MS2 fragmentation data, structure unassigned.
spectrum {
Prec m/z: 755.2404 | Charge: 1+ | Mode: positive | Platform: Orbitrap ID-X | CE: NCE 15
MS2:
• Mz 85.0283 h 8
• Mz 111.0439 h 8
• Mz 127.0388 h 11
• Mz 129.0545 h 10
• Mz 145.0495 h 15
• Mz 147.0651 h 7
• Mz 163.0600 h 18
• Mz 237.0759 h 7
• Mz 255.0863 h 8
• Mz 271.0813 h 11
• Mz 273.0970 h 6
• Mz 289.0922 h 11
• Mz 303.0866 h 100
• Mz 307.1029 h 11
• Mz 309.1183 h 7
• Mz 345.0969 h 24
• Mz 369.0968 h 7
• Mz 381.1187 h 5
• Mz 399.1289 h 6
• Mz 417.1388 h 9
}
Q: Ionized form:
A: [M+H]+
Q: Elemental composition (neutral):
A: C34H42O19
Q: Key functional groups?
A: carboxylic acid, ester, ketone, phenol, alcohol, methoxy, glycoside
Q: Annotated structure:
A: COc1cc(C2CC(=O)c3c(O)cc(OC4OC(COC(=O)CC(C)(O)CC(=O)O)C(O)C(O)C4OC4OC(C)C(O)C(O)C4O)cc3O2)ccc1O
